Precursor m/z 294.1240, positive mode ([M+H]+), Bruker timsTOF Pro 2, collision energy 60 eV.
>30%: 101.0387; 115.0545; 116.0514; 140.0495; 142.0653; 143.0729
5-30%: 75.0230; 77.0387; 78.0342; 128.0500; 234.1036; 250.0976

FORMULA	C17H15N3O2
FRAGMENTS	250.0976 C15H12N3O+, 234.1036 C15H12N3+, 143.0729 C10H9N+, 142.0653 C10H8N+, 140.0495 C10H6N+, 128.0500 C9H6N+, 78.0342 C5H4N+, 77.0387 C6H5+
DIAGNOSTIC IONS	77.0387 = phenyl
GROUPS	amide, methoxy, benzene ring, pyridine
SMILES	COc1cccnc1NC(=O)c1cc(C)nc2ccccc12
